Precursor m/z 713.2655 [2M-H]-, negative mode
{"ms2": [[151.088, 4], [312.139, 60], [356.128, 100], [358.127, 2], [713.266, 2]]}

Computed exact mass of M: 357.1358
From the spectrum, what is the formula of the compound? C15H23N3O5S
Contained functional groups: carboxylic acid, sulfonamide, piperidine, pyrazole
Proposed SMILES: O=C(O)CC1CCCCN1S(=O)(=O)c1cnn(C2CCOCC2)c1
MS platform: Bruker timsTOF Pro 2
Energy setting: 20/40/60 eV combined
Collision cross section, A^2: 251.1
